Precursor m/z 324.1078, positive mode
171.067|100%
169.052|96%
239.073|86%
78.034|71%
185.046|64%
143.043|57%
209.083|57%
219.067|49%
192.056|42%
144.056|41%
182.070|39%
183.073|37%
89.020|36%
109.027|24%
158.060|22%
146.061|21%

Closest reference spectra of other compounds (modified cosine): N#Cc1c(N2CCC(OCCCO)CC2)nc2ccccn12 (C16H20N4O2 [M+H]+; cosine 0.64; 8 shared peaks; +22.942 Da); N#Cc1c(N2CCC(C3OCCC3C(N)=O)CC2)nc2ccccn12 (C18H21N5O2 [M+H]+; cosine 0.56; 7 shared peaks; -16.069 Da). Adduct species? [M+H]+. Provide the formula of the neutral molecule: C14H12F3N5O. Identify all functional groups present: amide, nitrile, pyridine, pyrrolidine, imidazole, trifluoromethyl. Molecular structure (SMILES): N#Cc1c(N2CC(C(N)=O)C(C(F)(F)F)C2)nc2ccccn12. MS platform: Bruker timsTOF Pro 2. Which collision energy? 60 eV.
